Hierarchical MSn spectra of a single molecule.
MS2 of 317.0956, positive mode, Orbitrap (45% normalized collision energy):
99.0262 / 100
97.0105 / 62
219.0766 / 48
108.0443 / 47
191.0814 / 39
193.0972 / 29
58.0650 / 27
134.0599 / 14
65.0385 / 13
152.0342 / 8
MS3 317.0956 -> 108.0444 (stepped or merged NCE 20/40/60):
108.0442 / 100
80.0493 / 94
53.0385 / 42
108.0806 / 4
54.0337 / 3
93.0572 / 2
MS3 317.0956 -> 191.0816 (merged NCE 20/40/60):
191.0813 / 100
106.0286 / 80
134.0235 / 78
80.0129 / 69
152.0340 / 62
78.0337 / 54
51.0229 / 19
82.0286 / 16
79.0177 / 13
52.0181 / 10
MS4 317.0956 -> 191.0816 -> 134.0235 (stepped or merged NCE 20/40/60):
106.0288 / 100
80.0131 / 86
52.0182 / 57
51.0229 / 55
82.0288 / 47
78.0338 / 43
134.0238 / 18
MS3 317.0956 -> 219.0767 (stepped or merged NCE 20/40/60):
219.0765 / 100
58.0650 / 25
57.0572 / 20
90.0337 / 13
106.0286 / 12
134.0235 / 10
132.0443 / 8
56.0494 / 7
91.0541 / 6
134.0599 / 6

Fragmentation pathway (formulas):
C16H17N2O3S+ -(C10H11NO2S)-> C6H6NO+
C16H17N2O3S+ -(C6H6OS)-> C10H11N2O2+ -(C3H7N)-> C7H4NO2+
C16H17N2O3S+ -(C5H6S)-> C11H11N2O3+
1. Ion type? [M+H]+
2. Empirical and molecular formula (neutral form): C16H16N2O3S
3. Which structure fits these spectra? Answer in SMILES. CN1CCOc2ccc(NC(=O)Cc3cccs3)cc2C1=O
